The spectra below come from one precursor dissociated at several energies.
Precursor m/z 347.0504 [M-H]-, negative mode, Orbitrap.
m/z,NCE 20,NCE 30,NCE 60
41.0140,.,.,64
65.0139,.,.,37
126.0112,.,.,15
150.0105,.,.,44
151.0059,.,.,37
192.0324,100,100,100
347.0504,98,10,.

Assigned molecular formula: C16H11ClF2N4O. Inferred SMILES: c1c(F)cc(F)cc1NC(=O)c1nc(C)n(-c2cccc(Cl)c2)n1.
